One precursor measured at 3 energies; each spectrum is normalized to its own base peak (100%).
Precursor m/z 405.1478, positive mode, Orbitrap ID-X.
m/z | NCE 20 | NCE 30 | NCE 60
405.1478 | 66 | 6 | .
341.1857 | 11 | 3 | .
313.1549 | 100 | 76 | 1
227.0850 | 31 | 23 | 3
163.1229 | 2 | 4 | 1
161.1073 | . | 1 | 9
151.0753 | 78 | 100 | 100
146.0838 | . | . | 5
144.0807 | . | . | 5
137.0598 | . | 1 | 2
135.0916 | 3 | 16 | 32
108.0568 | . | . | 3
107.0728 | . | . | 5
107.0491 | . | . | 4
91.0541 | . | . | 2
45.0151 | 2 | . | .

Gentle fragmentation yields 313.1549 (C18H21N2O3+) as the main ion, while stronger fragmentation makes 151.0753 (C9H11O2+) the main ion.
1. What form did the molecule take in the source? [M+H]+
2. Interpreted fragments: 341.1857 C20H25N2O3+; 313.1549 C18H21N2O3+; 227.0850 C10H15N2O2S+; 151.0753 C9H11O2+; 135.0916 C8H11N2+
3. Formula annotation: C20H24N2O5S
4. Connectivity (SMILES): C1CCN(c2ccc(C)c(NC(=O)Cc3ccc(OC)c(OC)c3)c2)S1(=O)=O
